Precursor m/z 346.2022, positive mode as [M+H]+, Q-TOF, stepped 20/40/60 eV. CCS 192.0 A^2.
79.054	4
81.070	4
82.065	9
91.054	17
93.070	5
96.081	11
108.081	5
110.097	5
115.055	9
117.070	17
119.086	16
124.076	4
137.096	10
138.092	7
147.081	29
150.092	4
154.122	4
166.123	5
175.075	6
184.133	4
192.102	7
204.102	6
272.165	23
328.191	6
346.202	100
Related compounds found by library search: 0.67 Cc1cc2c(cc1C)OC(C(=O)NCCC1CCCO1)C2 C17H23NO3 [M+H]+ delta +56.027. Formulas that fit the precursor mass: C11H29FN5O4P (+2.3 ppm), C20H27NO4 (+2.7 ppm), C10H25F2N7O4 (+3.8 ppm), C10H29Cl2N9 (+7.6 ppm), C15H25F2N5O2 (-7.8 ppm); 28 CHNOPSFCl formulas within 10 ppm. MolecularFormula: C20H27NO4. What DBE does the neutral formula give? 8. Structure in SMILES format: O=C(COc1ccc2c(c1)CCC2)N1CCC2(CC1)CC(O)CCO2.
